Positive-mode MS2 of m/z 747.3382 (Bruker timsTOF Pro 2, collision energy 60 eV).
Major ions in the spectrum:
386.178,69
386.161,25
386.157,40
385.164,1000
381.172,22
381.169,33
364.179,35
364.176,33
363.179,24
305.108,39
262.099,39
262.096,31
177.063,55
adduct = [2M+Na]+
formula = C21H22N4O2
fragments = 385.164 C21H22N4NaO2+, 262.099 C16H12N3O+, 262.096 C14H13N3NaO+
smiles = O=C(NCC1CCCO1)c1cn(Cc2ccccc2)nc1-c1cccnc1
name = 1-benzyl-N-[(oxolan-2-yl)methyl]-3-(pyridin-3-yl)-1H-pyrazole-4-carboxamide
